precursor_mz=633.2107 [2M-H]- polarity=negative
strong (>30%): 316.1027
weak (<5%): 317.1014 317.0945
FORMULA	C17H19NO3S
INSTRUMENT	Bruker timsTOF Pro 2
COLLISION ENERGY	20/40/60 eV combined
CCS	243.1
